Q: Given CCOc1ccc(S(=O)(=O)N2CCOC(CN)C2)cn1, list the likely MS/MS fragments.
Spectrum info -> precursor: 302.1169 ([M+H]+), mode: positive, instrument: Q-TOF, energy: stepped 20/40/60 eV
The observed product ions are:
|m/e|RelativeIntensity [%]|
|---:|---:|
|77.039|22|
|94.029|7|
|98.061|6|
|107.037|14|
|122.060|10|
|176.002|23|
|186.022|19|
|204.033|17|
|229.065|17|
|259.075|35|
|285.091|8|
|302.117|100|
Ion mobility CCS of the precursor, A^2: 171.9
